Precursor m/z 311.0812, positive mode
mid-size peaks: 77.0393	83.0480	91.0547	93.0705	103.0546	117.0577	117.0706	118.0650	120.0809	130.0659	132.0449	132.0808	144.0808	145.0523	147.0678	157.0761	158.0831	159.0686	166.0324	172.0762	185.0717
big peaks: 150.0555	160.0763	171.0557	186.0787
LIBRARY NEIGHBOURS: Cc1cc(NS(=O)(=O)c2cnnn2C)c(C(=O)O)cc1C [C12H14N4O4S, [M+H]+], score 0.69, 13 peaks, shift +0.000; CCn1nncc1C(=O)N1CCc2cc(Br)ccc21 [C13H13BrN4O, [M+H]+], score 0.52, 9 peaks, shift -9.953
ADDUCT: [M+H]+
FORMULA: C12H14N4O4S
PRECURSOR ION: C12H15N4O4S+
FRAGMENTS: 150.0555 C8H8NO2+; 130.0659 C9H8N+; 120.0809 C8H10N+; 117.0577 C8H7N+; 93.0705 C7H9+
DIAGNOSTIC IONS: 91.0547 = benzyl/tropylium, 77.0393 = phenyl
SMILES: Cn1nncc1S(=O)(=O)Nc1ccc(CC)cc1C(=O)O
INSTRUMENT: Bruker timsTOF Pro 2
COLLISION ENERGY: 40 eV
CCS: 166.5
